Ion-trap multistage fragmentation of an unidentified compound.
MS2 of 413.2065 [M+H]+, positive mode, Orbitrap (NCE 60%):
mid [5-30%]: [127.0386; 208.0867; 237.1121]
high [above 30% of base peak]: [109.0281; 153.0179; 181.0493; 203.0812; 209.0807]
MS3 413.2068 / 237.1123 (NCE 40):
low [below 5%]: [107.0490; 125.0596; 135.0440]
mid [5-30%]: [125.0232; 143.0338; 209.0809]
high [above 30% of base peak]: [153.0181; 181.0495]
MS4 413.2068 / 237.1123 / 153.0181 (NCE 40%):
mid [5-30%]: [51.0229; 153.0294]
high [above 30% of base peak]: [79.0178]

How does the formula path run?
C23H29N2O5+, minus C10H12N2O gives C13H17O4+
- Empirical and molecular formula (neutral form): C23H28N2O5
- SMILES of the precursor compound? CCOc1cc(C(=O)Nc2cccc(N3CCCC3=O)c2)cc(OCC)c1OCC
- What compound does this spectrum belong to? 3,4,5-triethoxy-N-[3-(2-oxopyrrolidin-1-yl)phenyl]benzamide
